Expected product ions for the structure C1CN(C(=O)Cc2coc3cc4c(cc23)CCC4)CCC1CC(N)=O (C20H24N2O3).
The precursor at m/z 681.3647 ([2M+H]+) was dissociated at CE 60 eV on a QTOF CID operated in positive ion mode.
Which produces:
strong (>30%): 199.077 171.078 143.119 126.092
medium (5-30%): 341.185 169.098
CCS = 258.7
